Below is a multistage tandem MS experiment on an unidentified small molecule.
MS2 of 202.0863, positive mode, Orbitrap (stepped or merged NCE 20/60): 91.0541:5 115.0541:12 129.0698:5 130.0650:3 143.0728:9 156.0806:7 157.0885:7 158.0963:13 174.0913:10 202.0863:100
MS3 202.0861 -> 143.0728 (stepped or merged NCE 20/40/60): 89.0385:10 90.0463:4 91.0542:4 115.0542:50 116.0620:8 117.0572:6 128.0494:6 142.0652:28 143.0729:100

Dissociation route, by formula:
C12H12NO2+ -(C2H3O2)-> C10H9N+
{"adduct": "[M+H]+", "formula": "C12H11NO2", "smiles": "Cc1nc2ccccc2c(C(=O)O)c1C", "name": "2,3-dimethylquinoline-4-carboxylic acid"}
